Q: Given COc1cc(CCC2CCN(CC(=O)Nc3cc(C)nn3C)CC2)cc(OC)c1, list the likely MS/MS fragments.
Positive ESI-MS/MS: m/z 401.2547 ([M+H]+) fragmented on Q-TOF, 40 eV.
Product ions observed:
151.076 128 C9H11O2+
177.092 38 C11H13O2+
205.123 20 C13H17O2+
219.139 78 C14H19O2+
262.181 999 C16H24NO2+
CCS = 212.8
